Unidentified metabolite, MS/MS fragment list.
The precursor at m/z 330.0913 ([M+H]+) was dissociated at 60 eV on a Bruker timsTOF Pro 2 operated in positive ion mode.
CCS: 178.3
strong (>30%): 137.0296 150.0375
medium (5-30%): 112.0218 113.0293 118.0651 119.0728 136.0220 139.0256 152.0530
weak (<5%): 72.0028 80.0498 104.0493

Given [M+H]+, one obtains M = 330.0913 - 1.0073 = 329.0840 Da.
formula_candidates=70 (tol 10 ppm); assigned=C16H15N3O3S; error=+1.9 ppm; rdbe=11
Fragment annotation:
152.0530 C8H10NS+, loss of C8H6N2O3
150.0375 C8H8NS+, loss of C8H8N2O3
137.0296 C7H7NS+, loss of C9H9N2O3
136.0220 C7H6NS+, loss of C9H10N2O3
113.0293 C5H7NS+, loss of C11H9N2O3
112.0218 C5H6NS+, loss of C11H10N2O3
80.0498 C5H6N+, loss of C11H10N2O3S
Solution: N-[cyclopropyl(4-methyl-1,3-thiazol-2-yl)methyl]-5-(furan-2-yl)-1,2-oxazole-3-carboxamide (C16H15N3O3S), SMILES Cc1csc(C(NC(=O)c2cc(-c3ccco3)on2)C2CC2)n1.
